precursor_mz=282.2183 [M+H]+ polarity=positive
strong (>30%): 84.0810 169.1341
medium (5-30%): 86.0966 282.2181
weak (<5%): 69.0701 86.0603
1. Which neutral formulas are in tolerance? C8H27N9S (0.0 ppm), C12H28FN3O3 (-1.6 ppm), C15H27N3O2 (+2.5 ppm), C10H28ClN7 (+5.5 ppm); 5 CHNOPSFCl formulas within 10 ppm
2. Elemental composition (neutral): C15H27N3O2
3. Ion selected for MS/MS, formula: C15H28N3O2+
4. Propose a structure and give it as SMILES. CCC(C)C(N)C(=O)N1CCCC(N2CCCC2=O)C1
5. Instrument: Bruker timsTOF Pro 2
6. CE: 20/40/60 eV combined
7. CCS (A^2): 165.9
